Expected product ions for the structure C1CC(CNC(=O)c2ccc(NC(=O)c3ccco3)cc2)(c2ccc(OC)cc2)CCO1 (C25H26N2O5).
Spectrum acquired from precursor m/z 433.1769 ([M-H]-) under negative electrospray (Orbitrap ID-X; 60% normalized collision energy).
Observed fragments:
big peaks [30-100%]: [67.0184	241.0609	92.0501	185.0474	173.0351	122.0243	175.0759]
mid-size peaks [5-30%]: [49.0079	199.0631	118.0293	41.9981	146.0734]
small peaks [0-5%]: [145.0654	188.0342	176.0838	108.0214]
